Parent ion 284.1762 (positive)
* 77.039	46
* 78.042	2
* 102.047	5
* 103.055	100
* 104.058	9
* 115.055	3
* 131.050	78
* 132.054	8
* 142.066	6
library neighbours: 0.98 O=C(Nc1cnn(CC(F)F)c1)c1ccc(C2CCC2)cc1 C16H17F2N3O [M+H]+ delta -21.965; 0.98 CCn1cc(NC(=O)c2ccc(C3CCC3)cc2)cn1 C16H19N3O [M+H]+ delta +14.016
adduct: [M+H]+
formula: C17H21N3O
fragments: 142.066 C10H8N+, 131.050 C9H7O+, 115.055 C9H7+, 103.055 C8H7+, 102.047 C8H6+, 77.039 C6H5+
smiles: CCCn1cc(NC(=O)c2ccc(C3CCC3)cc2)cn1
name: 4-cyclobutyl-N-(1-propyl-1H-pyrazol-4-yl)benzamide
instrument: Bruker timsTOF Pro 2
collision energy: 60 eV
ccs: 180.7
